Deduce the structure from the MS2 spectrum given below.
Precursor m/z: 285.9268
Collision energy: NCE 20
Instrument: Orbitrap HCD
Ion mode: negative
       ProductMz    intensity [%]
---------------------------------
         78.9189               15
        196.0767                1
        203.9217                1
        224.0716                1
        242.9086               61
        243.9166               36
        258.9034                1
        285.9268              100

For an [M-H]- ion, the uncharged species has mass 285.9268 + 1.0073 = 286.9341 Da.
Elemental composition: C10H7BrClNO2, -2.8 ppm, RDBE 7.
Interpretation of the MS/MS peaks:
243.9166 C8H4BrClNO-, loss of ketene (C2H2O)
242.9086 C8H3BrClNO-, loss of C2H3O
78.9189 Br-, loss of C10H6ClNO2; bromide
Fragmentation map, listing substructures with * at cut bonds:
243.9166 *Oc1c[nH]c2ccc(Br)c(Cl)c12
242.9086 *Oc1c[nH]c2ccc(Br)c(Cl)c12
Pretty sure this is 5-Bromo-4-chloro-3-indolyl acetate, C10H7BrClNO2, SMILES c1cc2[nH]cc(OC(C)=O)c2c(Cl)c1Br.
